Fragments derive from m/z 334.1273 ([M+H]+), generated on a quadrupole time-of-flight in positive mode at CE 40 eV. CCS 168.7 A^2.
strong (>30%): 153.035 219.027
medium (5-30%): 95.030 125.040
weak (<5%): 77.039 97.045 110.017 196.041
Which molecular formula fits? C15H18F3NO4. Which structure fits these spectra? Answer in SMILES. O(c1ccc(OC)cc1C(=O)NCC1CCCOC1)C(F)(F)F. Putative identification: 5-methoxy-N-[(oxan-3-yl)methyl]-2-(trifluoromethoxy)benzamide.
